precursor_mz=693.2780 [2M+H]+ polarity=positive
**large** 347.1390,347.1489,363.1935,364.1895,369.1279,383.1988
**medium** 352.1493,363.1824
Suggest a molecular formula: C18H22N2O3S
Instrument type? Bruker timsTOF Pro 2
Energy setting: 20 eV
Collision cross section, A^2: 253.8
